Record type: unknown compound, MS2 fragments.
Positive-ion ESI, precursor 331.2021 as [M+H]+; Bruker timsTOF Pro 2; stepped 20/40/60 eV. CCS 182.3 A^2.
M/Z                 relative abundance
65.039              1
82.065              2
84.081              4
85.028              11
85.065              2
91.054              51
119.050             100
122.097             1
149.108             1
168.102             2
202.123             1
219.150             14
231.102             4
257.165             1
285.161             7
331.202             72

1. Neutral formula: C19H26N2O3
2. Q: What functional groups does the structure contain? amide, benzene ring, piperidine
3. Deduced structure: CCOC1CC1C(=O)N1CCC(NC(=O)c2ccccc2C)CC1
